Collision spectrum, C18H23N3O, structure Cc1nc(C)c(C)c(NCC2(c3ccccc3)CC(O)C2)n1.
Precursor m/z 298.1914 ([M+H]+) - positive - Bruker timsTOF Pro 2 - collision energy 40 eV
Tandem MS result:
91.054 11
97.076 8
115.055 6
117.070 9
122.084 6
128.062 20
137.106 12
138.103 88
143.086 9
148.087 4
151.110 7
157.089 6
172.113 6
213.139 27
254.166 100
298.192 10
